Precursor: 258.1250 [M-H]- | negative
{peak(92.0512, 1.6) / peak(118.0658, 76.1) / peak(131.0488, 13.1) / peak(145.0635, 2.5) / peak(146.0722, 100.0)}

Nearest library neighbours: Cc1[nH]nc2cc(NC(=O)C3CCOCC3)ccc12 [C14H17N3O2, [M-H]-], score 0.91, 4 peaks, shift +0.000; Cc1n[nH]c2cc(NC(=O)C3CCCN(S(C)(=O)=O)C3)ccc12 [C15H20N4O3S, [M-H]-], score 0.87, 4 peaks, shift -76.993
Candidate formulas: C14H17N3O2 (+0.8 ppm), C11H21ClF3N (+3.1 ppm), C9H18ClN7 (+4.1 ppm), C9H17F4N3O (+5.8 ppm); 12 CHNOPSFCl formulas within 10 ppm
Molecular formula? C14H17N3O2
Enter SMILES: Cc1n[nH]c2cc(NC(=O)C3(O)CCCC3)ccc12
Name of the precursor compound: 1-hydroxy-N-(3-methyl-1H-indazol-6-yl)cyclopentane-1-carboxamide
Instrument: Bruker timsTOF Pro 2
CE: 40 eV
